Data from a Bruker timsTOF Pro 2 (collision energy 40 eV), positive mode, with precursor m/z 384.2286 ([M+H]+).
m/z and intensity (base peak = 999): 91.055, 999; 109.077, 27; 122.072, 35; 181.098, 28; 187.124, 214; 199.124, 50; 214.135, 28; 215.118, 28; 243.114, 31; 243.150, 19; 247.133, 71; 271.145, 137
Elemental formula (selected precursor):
C22H30N3O3+
What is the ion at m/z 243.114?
C14H15N2O2+
What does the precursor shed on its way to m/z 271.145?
C6H11NO
Which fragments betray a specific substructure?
91.055 = benzyl/tropylium
Predicted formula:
C22H29N3O3
DBE:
10
What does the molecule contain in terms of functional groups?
ester; amide; benzene ring; pyrazole
Give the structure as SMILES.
CCOC(=O)C(NC(=O)C1CCCC1)c1c(C)nn(Cc2ccccc2)c1C
